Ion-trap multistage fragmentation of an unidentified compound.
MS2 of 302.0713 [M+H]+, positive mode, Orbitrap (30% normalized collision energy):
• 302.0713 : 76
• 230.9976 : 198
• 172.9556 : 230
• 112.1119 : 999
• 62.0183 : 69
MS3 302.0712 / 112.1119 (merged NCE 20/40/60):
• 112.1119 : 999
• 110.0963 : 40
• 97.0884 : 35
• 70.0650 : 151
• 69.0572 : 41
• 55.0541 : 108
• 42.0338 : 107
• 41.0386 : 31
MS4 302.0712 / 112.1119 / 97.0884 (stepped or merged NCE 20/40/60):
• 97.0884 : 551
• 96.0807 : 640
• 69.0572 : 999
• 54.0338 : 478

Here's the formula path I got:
C14H18Cl2NO2+, minus C7H4Cl2O2 gives C7H14N+, minus CH3 gives C6H11N+
1. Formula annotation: C14H17Cl2NO2
2. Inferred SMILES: CC(CN1CCCC1)OC(=O)c1ccc(Cl)cc1Cl
3. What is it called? 1-(pyrrolidin-1-yl)propan-2-yl 2,4-dichlorobenzoate
